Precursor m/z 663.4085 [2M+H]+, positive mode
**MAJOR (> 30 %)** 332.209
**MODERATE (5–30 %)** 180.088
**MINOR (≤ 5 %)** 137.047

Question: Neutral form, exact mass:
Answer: 331.2008
Question: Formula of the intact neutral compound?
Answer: C17H25N5O2
Question: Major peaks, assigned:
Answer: 332.209 C17H26N5O2+, 180.088 C7H10N5O+, 137.047 C5H5N4O+
Question: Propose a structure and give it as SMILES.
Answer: CC(NC(=O)CCCC1CCCCC1)c1nnc2c(=O)[nH]ccn12
Question: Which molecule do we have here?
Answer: 4-cyclohexyl-N-(1-{8-oxo-7H,8H-[1,2,4]triazolo[4,3-a]pyrazin-3-yl}ethyl)butanamide
Question: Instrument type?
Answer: Bruker timsTOF Pro 2
Question: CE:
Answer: 40 eV
Question: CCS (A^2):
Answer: 259.4
